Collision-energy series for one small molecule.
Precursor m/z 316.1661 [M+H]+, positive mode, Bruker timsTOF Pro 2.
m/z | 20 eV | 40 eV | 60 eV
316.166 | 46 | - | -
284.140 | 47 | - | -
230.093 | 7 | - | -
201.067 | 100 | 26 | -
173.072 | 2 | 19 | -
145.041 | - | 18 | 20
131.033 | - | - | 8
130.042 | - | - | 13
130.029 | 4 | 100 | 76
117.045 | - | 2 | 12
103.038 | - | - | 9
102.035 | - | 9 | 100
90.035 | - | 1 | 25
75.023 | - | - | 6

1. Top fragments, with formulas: 284.140 C16H18N3O2+; 201.067 C11H9N2O2+; 173.072 C10H9N2O+; 145.041 C8H5N2O+; 130.029 C8H4NO+; 117.045 C7H5N2+; 90.035 C6H4N+
2. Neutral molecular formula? C17H21N3O3
3. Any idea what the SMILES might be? C1CC(OC)CCN1C(=O)c1nn(CC)c(=O)c2ccccc12
